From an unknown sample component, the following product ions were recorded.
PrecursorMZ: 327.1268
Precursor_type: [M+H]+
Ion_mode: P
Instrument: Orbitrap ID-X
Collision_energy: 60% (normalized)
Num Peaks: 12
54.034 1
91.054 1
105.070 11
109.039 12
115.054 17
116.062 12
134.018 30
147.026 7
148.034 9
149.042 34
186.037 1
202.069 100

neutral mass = 326.1201
precursor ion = C17H19N4OS+
fragments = 202.069 C12H12NS+, 109.039 C5H5N2O+
formula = C17H18N4OS
rdbe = 11
groups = amide, benzene ring, pyrazole, thiazole
smiles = Cc1sc(CCNC(=O)c2ccnn2C)nc1-c1ccccc1
